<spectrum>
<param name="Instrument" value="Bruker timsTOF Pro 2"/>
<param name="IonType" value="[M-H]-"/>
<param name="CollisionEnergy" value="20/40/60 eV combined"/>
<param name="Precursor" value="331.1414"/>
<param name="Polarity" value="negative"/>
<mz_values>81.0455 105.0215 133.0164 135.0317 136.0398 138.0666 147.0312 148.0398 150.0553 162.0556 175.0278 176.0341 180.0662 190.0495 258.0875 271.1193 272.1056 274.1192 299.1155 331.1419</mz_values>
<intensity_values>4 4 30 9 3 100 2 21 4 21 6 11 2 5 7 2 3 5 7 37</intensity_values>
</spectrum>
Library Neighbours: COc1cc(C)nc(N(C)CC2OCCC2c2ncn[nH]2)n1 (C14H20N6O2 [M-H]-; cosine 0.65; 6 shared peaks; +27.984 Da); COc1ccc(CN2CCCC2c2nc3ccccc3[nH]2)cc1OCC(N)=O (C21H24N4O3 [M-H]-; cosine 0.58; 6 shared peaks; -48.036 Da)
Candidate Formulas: C16H20N4O4 (+0.7 ppm), C16H26ClFN2S (-0.8 ppm), C11H20F4N4O3 (+4.6 ppm), C10H25ClN4O6 (+7.3 ppm), C9H25N4O7P (+7.8 ppm); 49 CHNOPSFCl formulas within 10 ppm
Formula: C16H20N4O4
Precursor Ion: C16H19N4O4-
Name: 2-(2-methoxy-4-{[2-(4-methyl-1H-pyrazol-1-yl)acetamido]methyl}phenoxy)acetamide
Smiles: COc1cc(CNC(=O)Cn2cc(C)cn2)ccc1OCC(N)=O
